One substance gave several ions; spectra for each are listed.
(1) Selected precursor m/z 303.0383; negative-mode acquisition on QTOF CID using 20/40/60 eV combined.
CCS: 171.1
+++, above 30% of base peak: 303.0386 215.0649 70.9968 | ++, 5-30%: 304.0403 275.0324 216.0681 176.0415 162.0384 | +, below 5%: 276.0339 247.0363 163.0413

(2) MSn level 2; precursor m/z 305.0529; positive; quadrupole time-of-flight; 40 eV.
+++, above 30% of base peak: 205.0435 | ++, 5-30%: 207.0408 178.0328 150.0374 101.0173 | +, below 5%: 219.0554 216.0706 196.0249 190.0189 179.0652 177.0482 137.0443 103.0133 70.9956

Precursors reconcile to 304.0456 from 303.0383 as [M-H]-; 304.0456 from 305.0529 as [M+H]+.
FORMULA: C13H12N4OS2
FRAGMENTS: from the [M+H]+ precursor, 205.0435 C10H9N2OS+; 177.0482 C9H9N2S+; 150.0374 C8H8NS+; 101.0173 C3H5N2S+
SMILES: Cc1cc(C)c2nc(NC(=O)c3snnc3C)sc2c1
